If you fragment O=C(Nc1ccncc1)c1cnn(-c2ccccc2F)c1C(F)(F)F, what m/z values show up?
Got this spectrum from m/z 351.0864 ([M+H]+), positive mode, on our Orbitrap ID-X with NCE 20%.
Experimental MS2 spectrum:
96.0438, 69.0
257.0331, 5.4
331.0798, 4.1
351.0859, 100.0
